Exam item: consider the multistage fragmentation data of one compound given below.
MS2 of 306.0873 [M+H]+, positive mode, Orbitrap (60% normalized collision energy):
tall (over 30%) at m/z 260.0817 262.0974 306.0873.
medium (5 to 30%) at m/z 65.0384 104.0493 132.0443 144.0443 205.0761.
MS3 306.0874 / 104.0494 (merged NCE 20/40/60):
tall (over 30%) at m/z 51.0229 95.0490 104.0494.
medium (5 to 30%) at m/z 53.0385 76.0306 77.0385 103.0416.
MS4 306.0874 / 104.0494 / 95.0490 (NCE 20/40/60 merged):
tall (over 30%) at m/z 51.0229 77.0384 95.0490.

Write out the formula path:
C17H12N3O3+, minus C10H6N2O3 gives C7H6N+
formula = C17H11N3O3
smiles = O=C(O)c1cccc(Nc2ncnc3c2oc2ccccc23)c1
